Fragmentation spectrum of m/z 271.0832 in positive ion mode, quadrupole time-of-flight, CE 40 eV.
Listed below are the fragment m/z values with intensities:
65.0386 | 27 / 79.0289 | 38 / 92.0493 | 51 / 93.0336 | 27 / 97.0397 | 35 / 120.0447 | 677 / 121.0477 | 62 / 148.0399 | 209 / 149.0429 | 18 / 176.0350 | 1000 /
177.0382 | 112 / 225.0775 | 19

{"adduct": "[M+H]+", "formula": "C13H10N4O3", "smiles": "c1(=O)oc2c(C(=O)Nc3cnccn3)cccc2n1C"}
